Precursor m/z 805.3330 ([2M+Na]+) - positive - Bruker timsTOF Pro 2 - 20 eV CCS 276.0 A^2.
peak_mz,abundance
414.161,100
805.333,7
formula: C20H23F2N3O3
